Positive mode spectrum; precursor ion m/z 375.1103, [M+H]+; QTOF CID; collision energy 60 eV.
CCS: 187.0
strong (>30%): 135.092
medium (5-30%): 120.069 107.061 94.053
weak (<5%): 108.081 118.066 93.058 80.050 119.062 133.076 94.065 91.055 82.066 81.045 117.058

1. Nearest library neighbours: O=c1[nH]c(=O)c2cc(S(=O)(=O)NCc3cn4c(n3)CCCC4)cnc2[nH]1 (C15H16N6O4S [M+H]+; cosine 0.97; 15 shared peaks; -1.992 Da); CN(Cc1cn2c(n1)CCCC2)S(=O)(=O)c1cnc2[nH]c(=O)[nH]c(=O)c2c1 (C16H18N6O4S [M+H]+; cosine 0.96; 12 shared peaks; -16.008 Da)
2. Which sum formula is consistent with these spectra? C15H17F3N4O2S
3. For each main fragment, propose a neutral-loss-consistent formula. 135.092 C8H11N2+, 120.069 C7H8N2+, 118.066 C8H8N+, 107.061 C6H7N2+, 94.053 C5H6N2+
4. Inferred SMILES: CN(Cc1cn2c(n1)CCCC2)S(=O)(=O)c1ccc(C(F)(F)F)nc1
5. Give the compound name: N-({5H,6H,7H,8H-imidazo[1,2-a]pyridin-2-yl}methyl)-N-methyl-6-(trifluoromethyl)pyridine-3-sulfonamide
